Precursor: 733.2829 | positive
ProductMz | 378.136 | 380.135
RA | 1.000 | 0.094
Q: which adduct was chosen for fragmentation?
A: [2M+Na]+
Q: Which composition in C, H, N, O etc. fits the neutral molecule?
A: C18H21N5OS
Q: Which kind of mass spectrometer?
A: Bruker timsTOF Pro 2
Q: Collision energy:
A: 40 eV
Q: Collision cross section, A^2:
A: 269.8
